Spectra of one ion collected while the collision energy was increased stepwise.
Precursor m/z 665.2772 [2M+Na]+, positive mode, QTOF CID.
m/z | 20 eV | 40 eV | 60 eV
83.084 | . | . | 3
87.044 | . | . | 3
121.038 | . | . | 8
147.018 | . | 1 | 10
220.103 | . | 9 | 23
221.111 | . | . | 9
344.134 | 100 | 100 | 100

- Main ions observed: 147.018 C5H4N2NaO2+
- what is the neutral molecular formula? C14H19N5O4
- SMILES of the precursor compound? Cc1noc(C(NC(=O)Nc2cc(C)on2)C2CCOCC2)n1
